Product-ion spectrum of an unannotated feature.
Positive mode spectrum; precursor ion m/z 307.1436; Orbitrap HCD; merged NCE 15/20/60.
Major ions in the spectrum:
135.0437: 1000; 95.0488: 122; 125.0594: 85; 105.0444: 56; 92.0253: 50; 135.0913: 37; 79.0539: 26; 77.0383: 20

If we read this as [M+H-H2O]+, the neutral should be 307.1436 + 17.0033 = 324.1469 Da.
Considering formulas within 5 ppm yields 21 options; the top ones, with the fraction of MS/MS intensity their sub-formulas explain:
C9H18F2N8O3 -0.3 ppm, 100%
C11H24N4O5S +0.5 ppm, 24%
C19H20N2O3 -1.6 ppm, 100%
C13H21N6O2P +1.6 ppm, 22%
C10H22FN6O3P -1.9 ppm, 100%
Candidate C19H20N2O3 preferred (-1.6 ppm, RDBE 11); candidates such as C9H18F2N8O3 achieve the same coverage only with more heteroatom kinds.
Main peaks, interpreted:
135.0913 C8H11N2+, loss of C11H8O2
135.0437 C8H7O2+, loss of C11H12N2; methylenedioxybenzyl or methoxybenzoyl
105.0444 C6H5N2+, loss of C13H14O2
95.0488 C6H7O+, loss of C13H12N2O
92.0253 C6H4O+, loss of C13H15N2O
Fragment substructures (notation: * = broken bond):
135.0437 *C(=O)c1ccc(OC)cc1
95.0488 *Oc1ccc(*)cc1
92.0253 *Oc1ccc(*)cc1
Candidate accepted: CCC1=NN(C(=O)c2ccc(OC)cc2)C(O)(c2ccccc2)C1, C19H20N2O3.
